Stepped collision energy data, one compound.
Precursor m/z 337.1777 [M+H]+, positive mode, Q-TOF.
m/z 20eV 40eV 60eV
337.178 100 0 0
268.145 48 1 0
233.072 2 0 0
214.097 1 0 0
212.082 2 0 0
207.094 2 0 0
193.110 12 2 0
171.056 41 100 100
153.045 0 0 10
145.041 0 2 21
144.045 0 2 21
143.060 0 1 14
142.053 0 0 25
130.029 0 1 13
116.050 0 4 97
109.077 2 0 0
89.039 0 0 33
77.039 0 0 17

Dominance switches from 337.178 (C18H21N6O+) to 171.056 (C10H7N2O+) across the collision energy range.
{"fragments": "268.145 C16H18N3O+, 193.110 C9H13N4O+, 171.056 C10H7N2O+, 145.041 C8H5N2O+, 143.060 C9H7N2+, 142.053 C9H6N2+, 77.039 C6H5+", "formula": "C18H20N6O", "smiles": "C1CCN(C(=O)c2ccnn2-c2ccccc2)CC1Cn1cncn1"}
